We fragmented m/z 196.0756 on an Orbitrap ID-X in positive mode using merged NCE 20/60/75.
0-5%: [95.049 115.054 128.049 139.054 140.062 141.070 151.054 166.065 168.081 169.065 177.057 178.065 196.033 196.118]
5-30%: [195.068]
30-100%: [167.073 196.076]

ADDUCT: [M+H]+
FORMULA: C13H9NO
SMILES: O=c1c2ccccc2[nH]c2ccccc12
NAME: acridone
